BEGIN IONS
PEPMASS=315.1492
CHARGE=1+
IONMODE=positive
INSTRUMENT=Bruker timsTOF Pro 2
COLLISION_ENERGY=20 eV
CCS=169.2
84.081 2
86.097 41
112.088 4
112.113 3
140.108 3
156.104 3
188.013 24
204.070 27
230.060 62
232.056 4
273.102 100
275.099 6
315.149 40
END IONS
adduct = [M+H]+
formula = C13H22N4O3S
fragments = 273.102 C10H17N4O3S+, 230.060 C8H12N3O3S+, 204.070 C8H14NO3S+, 112.088 C5H10N3+, 86.097 C5H12N+
neutral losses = C3H6 (propene) to 273.102; C5H11N (piperidine) to 230.060
diagnostic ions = 84.081 = tetrahydropyridinium (piperidine type)
groups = amide; sulfone; piperidine
smiles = CC(C)n1cnnc1S(=O)(=O)C(C)C(=O)N1CCCCC1
name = 1-(piperidin-1-yl)-2-{[4-(propan-2-yl)-4H-1,2,4-triazol-3-yl]sulfonyl}propan-1-one
